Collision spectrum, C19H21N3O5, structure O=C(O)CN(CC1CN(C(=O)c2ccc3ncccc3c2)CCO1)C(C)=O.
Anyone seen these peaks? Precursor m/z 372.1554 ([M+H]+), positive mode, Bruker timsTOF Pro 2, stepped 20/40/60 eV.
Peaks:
{"productMz": [372.156,330.146,284.140,241.098,199.108,171.114,156.045,128.050,114.055,101.039,98.061],
 "i": [485,248,56,45,46,44,999,495,22,34,20],
 "ion": ["C19H22N3O5+","C17H20N3O4+","C16H18N3O2+","C14H13N2O2+","C9H15N2O3+","C8H15N2O2+","C10H6NO+","C9H6N+","C5H8NO2+","","C5H8NO+"]}
CCS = 182.2
